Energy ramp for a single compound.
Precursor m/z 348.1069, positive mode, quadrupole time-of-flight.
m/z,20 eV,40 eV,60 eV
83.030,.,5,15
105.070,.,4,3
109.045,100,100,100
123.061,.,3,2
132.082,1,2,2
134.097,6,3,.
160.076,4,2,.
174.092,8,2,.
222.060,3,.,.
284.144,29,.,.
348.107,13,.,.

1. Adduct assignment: [M+H]+
2. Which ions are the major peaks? 109.045 C7H6F+
3. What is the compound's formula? C18H18FNO3S
4. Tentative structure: O=C(CS(=O)(=O)Cc1ccc(F)cc1)N1CCc2ccccc2C1
